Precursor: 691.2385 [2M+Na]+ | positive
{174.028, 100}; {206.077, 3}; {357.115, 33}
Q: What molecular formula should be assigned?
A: C16H16F2N4O2
Q: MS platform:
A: Bruker timsTOF Pro 2
Q: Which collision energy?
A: 60 eV
Q: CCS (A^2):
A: 255.3
